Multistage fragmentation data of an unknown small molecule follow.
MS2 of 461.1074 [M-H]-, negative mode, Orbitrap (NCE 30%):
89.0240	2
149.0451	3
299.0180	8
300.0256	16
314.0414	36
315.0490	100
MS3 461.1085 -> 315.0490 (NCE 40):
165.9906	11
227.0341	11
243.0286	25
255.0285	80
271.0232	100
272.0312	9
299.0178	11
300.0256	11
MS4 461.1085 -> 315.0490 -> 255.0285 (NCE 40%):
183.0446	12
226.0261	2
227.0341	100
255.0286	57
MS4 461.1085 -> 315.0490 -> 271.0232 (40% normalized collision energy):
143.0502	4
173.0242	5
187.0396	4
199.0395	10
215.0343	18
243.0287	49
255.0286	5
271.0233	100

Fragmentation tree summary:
C22H21O11- -(C6H10O4)-> C16H11O7- -(C2H4O2)-> C14H7O5-
C22H21O11- -(C6H10O4)-> C16H11O7- -(C2H4O)-> C14H7O6-
{"formula": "C22H22O11", "smiles": "COc1cc(O)c2c(=O)c(OC3OC(C)C(O)C(O)C3O)c(-c3ccc(O)cc3)oc2c1O"}
